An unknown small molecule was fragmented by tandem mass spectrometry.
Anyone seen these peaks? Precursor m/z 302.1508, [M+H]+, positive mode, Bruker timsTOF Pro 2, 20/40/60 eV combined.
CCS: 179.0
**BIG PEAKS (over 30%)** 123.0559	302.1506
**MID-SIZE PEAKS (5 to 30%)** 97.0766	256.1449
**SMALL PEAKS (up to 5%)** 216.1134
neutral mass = 301.1426
fragments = 256.1449 C15H18N3O+; 123.0559 C6H7N2O+; 97.0766 C5H9N2+
neutral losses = CH2O2 (formic acid (or H2O + CO)) to 256.1449
formula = C16H19N3O3
rdbe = 9
groups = carboxylic acid, amide, benzene ring, pyrazole
smiles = Cc1c(C(=O)Nc2ccc(C(C)(C)C(=O)O)cc2)cnn1C
name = 2-[4-(1,5-dimethyl-1H-pyrazole-4-amido)phenyl]-2-methylpropanoic acid
